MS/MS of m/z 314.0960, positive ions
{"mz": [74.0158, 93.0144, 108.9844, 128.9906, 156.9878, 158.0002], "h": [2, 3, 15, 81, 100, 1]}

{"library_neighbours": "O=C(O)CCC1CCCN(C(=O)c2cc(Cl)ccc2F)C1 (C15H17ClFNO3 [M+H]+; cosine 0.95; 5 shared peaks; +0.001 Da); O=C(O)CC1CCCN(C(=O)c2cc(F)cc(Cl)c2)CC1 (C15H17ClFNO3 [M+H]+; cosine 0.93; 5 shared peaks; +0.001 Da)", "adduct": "[M+H]+", "formula": "C15H17ClFNO3", "groups": "carboxylic acid; amide; benzene ring; piperidine; aryl fluoride; aryl chloride", "smiles": "O=C(O)CCC1CCCN(C(=O)c2ccc(Cl)cc2F)C1", "instrument": "Bruker timsTOF Pro 2", "collision_energy": "60 eV", "ccs": "165.5"}
